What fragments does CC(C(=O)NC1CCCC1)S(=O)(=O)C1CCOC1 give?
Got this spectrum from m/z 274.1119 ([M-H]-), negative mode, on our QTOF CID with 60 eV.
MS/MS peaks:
peakList <- data.frame(mz = c(63.9636, 93.0030, 93.0049),
  i = c(100.0, 26.6, 6.6),
  assignment = c("O2S-", "C2H5O2S-", NA))
CCS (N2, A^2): 163.2
